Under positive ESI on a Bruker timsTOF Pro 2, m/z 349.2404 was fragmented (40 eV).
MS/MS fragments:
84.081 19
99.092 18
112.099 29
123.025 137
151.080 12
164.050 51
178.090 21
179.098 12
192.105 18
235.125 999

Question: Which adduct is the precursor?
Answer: [M+H]+
Question: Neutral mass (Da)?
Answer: 348.2325
Question: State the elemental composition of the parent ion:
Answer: C19H30FN4O+
Question: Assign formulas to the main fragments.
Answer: 235.125 C13H16FN2O+, 164.050 C9H7FNO+, 123.025 C7H4FO+
Question: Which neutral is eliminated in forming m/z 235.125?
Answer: C6H14N2
Question: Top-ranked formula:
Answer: C19H29FN4O
Question: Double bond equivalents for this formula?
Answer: 7
Question: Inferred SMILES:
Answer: C1CN(CC)CCN1c1ccc(C(=O)N(C)C2CCNCC2)cc1F
Question: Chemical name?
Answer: 4-(4-ethylpiperazin-1-yl)-3-fluoro-N-methyl-N-(piperidin-4-yl)benzamide
